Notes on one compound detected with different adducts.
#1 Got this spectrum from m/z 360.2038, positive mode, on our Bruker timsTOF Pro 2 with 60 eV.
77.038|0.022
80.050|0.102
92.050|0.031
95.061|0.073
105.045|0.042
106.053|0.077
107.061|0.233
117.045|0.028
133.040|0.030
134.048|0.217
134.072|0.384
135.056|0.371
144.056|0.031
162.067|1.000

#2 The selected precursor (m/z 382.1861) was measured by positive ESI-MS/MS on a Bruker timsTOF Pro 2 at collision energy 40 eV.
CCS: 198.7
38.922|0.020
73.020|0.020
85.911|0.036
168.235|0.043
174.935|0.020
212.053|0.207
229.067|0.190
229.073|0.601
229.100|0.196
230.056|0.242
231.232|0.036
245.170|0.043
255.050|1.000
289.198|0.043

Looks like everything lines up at 359.1965 from 360.2038 as [M+H]+, 359.1969 from 382.1861 as [M+Na]+ neutral.
Neutral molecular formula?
C18H25N5O3
Formula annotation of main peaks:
from the [M+H]+ precursor, 162.067 C8H8N3O+; 135.056 C7H7N2O+; 134.072 C7H8N3+; 107.061 C6H7N2+; 80.050 C5H6N+
Compound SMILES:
Cc1nn(CC(=O)NC(=O)NC2CCCC(C)C2C)c(=O)c(C#N)c1C
